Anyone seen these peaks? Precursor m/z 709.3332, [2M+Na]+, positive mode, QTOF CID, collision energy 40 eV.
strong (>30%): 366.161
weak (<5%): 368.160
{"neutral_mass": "343.1718", "formula": "C19H25N3OS"}
